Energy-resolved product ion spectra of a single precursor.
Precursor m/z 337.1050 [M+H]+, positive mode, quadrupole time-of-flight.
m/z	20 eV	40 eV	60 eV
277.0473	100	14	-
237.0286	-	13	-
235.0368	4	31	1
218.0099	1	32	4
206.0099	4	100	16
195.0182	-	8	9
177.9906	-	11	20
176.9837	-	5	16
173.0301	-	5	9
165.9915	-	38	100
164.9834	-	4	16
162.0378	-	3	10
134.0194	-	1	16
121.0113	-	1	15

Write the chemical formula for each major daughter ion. 277.0473 C13H13N2OS2+; 237.0286 C11H11NOS2+; 235.0368 C11H11N2S2+; 218.0099 C11H8NS2+; 206.0099 C10H8NS2+; 177.9906 C9H6S2+; 176.9837 C9H5S2+; 162.0378 C9H8NS+
Formula: C16H20N2O2S2
Inferred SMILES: C1c2cc(-c3csc(COC(C)C)n3)sc2CCN1C(C)=O
